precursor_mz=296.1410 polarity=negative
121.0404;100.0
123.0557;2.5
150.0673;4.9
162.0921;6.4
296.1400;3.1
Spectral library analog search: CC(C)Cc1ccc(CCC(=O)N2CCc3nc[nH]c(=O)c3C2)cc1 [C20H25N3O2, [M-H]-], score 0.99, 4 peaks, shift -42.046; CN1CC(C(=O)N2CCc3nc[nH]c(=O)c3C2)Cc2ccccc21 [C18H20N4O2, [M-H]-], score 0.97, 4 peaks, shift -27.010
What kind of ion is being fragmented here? [M-H]-
Candidate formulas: C17H19N3O2 (+1.8 ppm), C9H23N5O4S (+4.0 ppm), C16H24ClNO2 (-4.3 ppm), C9H24ClN7S (-6.6 ppm); 22 CHNOPSFCl formulas within 10 ppm
What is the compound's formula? C17H19N3O2
Which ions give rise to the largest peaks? 162.0921 C10H12NO-, 150.0673 C7H8N3O-, 121.0404 C6H5N2O-
Loss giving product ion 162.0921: C7H6N2O
Groups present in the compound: amide, benzene ring, pyrimidine
Best-matching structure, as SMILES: Cc1ccccc1CCC(=O)N1CCc2nc[nH]c(=O)c2C1
Title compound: 6-[3-(2-methylphenyl)propanoyl]-3H,4H,5H,6H,7H,8H-pyrido[4,3-d]pyrimidin-4-one
Instrument: Bruker timsTOF Pro 2
Collision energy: 40 eV
Collision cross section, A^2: 172.6
